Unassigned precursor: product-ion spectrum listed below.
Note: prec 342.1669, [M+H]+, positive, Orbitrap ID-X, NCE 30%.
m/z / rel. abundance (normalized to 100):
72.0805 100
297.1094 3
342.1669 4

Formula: C16H27N3OS2
Smiles: N1(C(=O)Cc2csc(SCCN(C)C)n2)CCCC(C)C1C
